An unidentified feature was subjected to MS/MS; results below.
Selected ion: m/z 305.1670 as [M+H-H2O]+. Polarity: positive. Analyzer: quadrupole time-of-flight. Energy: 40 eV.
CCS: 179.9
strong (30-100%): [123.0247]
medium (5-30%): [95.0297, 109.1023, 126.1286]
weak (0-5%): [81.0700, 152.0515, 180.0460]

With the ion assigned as [M+H-H2O]+, the free molecule has mass 305.1670 + 17.0033 = 322.1703.
Mass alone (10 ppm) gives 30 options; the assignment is C17H23FN2O3, error +3.2 ppm, RDBE 7.
Given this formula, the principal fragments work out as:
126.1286 C8H16N+, loss of C9H6FNO2
123.0247 C7H4FO+, loss of C10H18N2O
109.1023 C8H13+, loss of C9H9FN2O2
95.0297 C6H4F+, loss of C11H18N2O2
Product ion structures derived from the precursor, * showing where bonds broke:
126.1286 *NCC1(*)CCCCCC1
123.0247 *C(=O)c1ccc(F)cc1
109.1023 *CC1(*)CCCCCC1
95.0297 *c1ccc(F)cc1
Conclusion: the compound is O=C(CNC(=O)c1ccc(F)cc1)NCC1(O)CCCCCC1, formula C17H23FN2O3.
